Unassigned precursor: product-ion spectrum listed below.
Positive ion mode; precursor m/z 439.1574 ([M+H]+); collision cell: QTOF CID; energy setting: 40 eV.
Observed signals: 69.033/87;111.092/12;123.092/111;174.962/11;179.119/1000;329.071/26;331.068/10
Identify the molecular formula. C20H27ClN4O3S. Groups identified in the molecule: amide, sulfonamide, benzene ring, piperazine, pyrazole, aryl chloride. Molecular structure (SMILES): Cc1nn(CC(C)C(=O)N2CCN(S(=O)(=O)c3ccc(Cl)cc3)CC2)c(C)c1C. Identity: 1-[4-(4-chlorobenzenesulfonyl)piperazin-1-yl]-2-methyl-3-(3,4,5-trimethyl-1H-pyrazol-1-yl)propan-1-one.
